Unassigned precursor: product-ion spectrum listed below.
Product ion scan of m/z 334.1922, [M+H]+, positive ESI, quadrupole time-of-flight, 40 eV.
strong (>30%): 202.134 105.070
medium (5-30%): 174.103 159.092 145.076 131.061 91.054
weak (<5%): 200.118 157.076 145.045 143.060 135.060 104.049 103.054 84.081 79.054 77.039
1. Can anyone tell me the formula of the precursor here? C21H24N3O+
2. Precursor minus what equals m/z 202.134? C9H8O
3. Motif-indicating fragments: 91.054 = benzyl/tropylium; 77.039 = phenyl
4. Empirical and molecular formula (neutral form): C21H23N3O
5. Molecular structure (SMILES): N#Cc1ccc(N2CCCN(C(=O)CCc3ccccc3)CC2)cc1
